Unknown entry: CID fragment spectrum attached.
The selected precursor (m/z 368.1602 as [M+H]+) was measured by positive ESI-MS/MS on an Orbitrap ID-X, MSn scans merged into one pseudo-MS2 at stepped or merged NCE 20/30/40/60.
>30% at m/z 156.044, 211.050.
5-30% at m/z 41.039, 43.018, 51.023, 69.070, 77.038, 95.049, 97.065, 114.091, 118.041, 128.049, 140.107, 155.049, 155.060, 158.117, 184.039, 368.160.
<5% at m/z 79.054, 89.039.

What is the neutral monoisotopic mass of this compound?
367.1532
Formula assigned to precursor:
C20H22N3O4+
Key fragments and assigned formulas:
211.050 C12H7N2O2+; 158.117 C8H16NO2+; 140.107 C8H14NO+; 114.091 C6H12NO+; 97.065 C6H9O+; 95.049 C6H7O+; 77.038 C6H5+; 51.023 C4H3+
Formula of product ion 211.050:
C12H7N2O2+
What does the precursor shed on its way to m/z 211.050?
C8H15NO2
What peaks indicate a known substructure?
77.038 = phenyl
Molecular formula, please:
C20H21N3O4
Sum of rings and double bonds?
12
Functional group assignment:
amide; benzene ring; morpholine; furan; pyrazole
Give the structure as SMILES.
C(=O)(c1cn[nH]c1-c1cc2ccccc2o1)N1CCOC2(CCCOC2)C1
